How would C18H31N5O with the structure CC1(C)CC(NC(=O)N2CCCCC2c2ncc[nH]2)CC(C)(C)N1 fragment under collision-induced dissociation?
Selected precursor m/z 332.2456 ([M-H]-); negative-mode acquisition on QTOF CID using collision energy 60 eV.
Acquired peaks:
high, 30-100% | 150.104 [C8H12N3-]
mid, 5-30% | 93.046 [C5H5N2-]; 106.054 [C6H6N2-]; 148.088 [C8H10N3-]
low, 0-5% | 67.031 [C3H3N2-]; 92.024 [C4H2N3-]; 120.057 [C6H6N3-]
CCS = 190.4
